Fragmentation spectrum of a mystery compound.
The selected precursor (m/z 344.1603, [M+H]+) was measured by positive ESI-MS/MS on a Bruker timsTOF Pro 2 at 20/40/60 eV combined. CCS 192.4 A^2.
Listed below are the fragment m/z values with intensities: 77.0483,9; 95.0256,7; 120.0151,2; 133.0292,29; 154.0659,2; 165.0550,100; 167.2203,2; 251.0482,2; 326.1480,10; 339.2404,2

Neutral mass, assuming [M+H]+: 344.1603 - 1.0073 = 343.1530 Da.
Within 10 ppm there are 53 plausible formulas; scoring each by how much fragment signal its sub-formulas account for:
C18H21N3O4 -0.5 ppm, 97%
C12H22N7O3P +2.5 ppm, 97%
C15H22FN3O5 -3.9 ppm, 97%
Fragment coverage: C18H21N3O4 equals C12H22N7O3P. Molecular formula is C18H21N3O4 (-0.5 ppm, RDBE 10).
Formulas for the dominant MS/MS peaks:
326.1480 C18H20N3O3+, loss of water (H2O)
165.0550 C9H9O3+, loss of C9H13N3O
133.0292 C8H5O2+, loss of C10H17N3O2
95.0256 C4H3N2O+, loss of C14H19NO3
Pieces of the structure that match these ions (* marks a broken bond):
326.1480 *C(=O)c1cc(CNC(=O)c2ccn(C3CCCC3)n2)ccc1OC
165.0550 *Cc1ccc(OC)c(C(=O)O)c1
95.0256 *C(=O)c1ccn(*)n1
The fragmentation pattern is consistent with COc1ccc(CNC(=O)c2ccn(C3CCCC3)n2)cc1C(=O)O, formula C18H21N3O4.
